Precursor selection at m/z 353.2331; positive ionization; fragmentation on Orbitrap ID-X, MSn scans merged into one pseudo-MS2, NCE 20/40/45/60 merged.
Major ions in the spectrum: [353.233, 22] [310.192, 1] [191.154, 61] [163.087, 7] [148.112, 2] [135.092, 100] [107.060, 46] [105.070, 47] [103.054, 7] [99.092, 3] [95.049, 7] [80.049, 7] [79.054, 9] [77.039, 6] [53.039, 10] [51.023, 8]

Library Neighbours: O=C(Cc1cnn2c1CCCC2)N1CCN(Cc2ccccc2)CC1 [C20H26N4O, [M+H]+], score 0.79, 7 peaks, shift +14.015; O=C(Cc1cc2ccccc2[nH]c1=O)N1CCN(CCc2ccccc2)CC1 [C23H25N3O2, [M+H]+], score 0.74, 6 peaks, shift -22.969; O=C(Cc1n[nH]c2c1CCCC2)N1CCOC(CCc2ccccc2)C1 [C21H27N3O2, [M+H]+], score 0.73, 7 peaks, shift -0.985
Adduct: [M+H]+
Formula: C21H28N4O
Fragments: 191.154 C12H19N2+, 163.087 C9H11N2O+, 135.092 C8H11N2+, 107.060 C6H7N2+, 105.070 C8H9+, 79.054 C6H7+, 53.039 C4H5+, 51.023 C4H3+
Diagnostic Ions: 77.039 = phenyl
Smiles: O=C(Cc1cnn2c1CCCC2)N1CCN(CCc2ccccc2)CC1
